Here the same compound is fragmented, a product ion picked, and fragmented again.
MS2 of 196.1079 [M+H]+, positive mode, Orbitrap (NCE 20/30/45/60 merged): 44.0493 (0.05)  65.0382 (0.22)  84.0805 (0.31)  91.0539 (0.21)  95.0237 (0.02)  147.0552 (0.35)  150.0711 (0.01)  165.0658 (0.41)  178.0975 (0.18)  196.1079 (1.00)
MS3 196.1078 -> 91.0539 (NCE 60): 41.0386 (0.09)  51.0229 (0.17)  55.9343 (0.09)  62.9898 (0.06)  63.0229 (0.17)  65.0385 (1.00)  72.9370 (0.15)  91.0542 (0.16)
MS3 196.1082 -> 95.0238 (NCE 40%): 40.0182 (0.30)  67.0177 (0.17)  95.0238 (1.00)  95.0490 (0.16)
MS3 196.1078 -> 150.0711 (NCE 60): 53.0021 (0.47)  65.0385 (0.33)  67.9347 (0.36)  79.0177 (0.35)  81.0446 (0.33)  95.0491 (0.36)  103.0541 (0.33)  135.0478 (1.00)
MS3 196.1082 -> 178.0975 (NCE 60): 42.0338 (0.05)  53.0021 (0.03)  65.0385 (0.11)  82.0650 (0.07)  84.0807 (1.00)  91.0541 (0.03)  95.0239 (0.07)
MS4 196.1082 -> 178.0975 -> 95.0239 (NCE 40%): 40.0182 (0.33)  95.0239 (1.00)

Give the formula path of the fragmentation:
C9H14N3O2+ -(C5H11NO)-> C4H3N2O+
C9H14N3O2+ -(H2O)-> C9H12N3O+ -(C5H9N)-> C4H3N2O+
Q: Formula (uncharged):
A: C9H13N3O2
Q: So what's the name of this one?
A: 5-(1-methylpyrrolidin-2-yl)-1H-pyrazole-3-carboxylic acid
Q: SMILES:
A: CN1CCCC1c1cc(C(=O)O)n[nH]1
